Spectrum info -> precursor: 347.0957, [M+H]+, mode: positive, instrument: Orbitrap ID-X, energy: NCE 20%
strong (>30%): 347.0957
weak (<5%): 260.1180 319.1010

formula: C19H14N4OS
smiles: Cc1ccccc1-c1cc(C(=O)Nc2nncs2)c2ccccc2n1
